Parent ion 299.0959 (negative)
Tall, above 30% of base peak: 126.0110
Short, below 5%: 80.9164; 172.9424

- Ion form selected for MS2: [M-H]-
- What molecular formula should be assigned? C17H17ClN2O
- How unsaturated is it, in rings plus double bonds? 10
- Candidate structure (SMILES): O=C(Nc1ccc(Cl)cc1)NC1CCCc2ccccc21
- Instrument: Orbitrap ID-X
- CE: NCE 60%
